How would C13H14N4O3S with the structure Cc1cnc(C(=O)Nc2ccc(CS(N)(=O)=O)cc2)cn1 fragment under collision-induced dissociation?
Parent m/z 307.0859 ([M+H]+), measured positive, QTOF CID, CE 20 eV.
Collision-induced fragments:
106.0664 = 5 "C7H8N+"
107.0498 = 8
121.0401 = 5 "C6H5N2O+"
226.0978 = 100 "C13H12N3O+"
289.0754 = 2 "C13H13N4O2S+"
